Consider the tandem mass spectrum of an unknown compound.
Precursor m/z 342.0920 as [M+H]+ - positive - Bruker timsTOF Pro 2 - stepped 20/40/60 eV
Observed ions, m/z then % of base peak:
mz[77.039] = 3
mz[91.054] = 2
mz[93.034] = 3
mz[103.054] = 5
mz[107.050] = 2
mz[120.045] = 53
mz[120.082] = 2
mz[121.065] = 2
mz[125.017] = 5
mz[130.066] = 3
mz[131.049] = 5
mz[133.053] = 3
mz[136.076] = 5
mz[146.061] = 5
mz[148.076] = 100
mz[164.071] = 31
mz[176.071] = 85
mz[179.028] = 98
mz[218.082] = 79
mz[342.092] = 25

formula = C17H15N3O3S
smiles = CC1Oc2ccccc2N(CCc2nc(-c3ccsc3)no2)C1=O
